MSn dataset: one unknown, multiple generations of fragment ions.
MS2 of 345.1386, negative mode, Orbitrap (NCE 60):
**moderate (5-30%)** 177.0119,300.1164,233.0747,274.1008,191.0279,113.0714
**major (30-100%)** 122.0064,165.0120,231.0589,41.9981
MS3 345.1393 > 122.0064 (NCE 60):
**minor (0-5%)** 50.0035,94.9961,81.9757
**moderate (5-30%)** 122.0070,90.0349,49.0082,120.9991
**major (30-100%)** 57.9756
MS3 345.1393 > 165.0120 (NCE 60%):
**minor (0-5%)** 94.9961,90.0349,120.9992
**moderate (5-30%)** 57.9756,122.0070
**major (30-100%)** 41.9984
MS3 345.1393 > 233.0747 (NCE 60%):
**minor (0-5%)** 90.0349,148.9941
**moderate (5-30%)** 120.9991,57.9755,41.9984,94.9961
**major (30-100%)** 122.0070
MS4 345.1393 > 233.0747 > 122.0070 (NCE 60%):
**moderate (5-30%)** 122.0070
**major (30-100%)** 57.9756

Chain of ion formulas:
C17H21N4O2S- -(C11H17N3O2)-> C6H4NS-
C17H21N4O2S- -(C10H16N2O)-> C7H5N2OS-
C17H21N4O2S- -(C5H8N2O)-> C12H13N2OS- -(C6H9NO)-> C6H4NS-
{"adduct": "[M-H]-", "formula": "C17H22N4O2S", "smiles": "NC(=O)C1CCCN1C1CCN(C(=O)c2cc3ccsc3[nH]2)CC1"}
